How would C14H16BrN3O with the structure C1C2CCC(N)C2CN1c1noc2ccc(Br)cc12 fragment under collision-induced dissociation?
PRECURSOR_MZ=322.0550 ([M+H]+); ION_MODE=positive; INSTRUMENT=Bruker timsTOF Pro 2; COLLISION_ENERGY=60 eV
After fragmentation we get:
77.039 : 57.8 / 79.055 : 100.0 / 80.050 : 52.5 / 81.070 : 66.0 / 142.949 : 44.3 / 167.945 : 43.0 / 196.948 : 61.4 / 197.955 : 64.5
Ion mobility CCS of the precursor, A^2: 168.3
